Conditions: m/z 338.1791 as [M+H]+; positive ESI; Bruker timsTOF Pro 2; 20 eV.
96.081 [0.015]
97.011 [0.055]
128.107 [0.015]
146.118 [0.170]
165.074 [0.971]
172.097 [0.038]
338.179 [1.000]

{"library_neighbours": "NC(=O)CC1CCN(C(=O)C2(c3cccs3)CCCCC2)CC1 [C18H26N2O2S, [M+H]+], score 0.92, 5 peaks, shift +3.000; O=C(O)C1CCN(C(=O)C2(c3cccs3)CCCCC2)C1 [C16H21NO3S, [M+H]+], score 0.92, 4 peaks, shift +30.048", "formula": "C18H27NO3S", "fragments": "172.097 C8H14NO3+, 165.074 C10H13S+, 146.118 C7H16NO2+, 97.011 C5H5S+", "groups": "amide, alcohol, methoxy, pyrrolidine, thiophene", "smiles": "COCC1(CO)CCN(C(=O)C2(c3cccs3)CCCCC2)C1"}
